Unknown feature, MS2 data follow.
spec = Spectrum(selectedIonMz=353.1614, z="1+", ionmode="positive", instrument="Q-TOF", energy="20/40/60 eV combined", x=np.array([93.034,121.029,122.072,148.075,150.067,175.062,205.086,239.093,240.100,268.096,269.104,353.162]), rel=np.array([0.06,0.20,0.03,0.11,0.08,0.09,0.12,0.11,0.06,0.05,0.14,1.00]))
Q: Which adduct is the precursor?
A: [M+H]+
Q: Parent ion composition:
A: C19H21N4O3+
Q: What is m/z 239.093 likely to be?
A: C13H11N4O+
Q: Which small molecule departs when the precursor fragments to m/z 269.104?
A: C5H8O
Q: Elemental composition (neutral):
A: C19H20N4O3
Q: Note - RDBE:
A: 12
Q: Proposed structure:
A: Cc1nc2ccc(NC(=O)c3cccc(OCC4CCCO4)c3)cn2n1
